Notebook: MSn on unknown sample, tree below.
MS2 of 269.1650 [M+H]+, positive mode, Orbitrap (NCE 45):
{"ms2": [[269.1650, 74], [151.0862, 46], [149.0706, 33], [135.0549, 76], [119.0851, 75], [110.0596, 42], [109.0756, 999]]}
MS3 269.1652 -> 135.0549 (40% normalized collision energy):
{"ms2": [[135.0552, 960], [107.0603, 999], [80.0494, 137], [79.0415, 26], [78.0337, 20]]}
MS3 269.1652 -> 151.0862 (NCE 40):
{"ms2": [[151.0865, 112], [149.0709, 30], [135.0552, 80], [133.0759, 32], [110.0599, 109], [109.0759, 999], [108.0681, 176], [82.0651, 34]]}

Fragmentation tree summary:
C17H21N2O+ -(C10H14)-> C7H7N2O+
C17H21N2O+ -(C9H10)-> C8H11N2O+
1. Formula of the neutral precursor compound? C17H20N2O
2. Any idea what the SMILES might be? Cc1ccncc1NC(=O)CC(C)(C)c1ccccc1
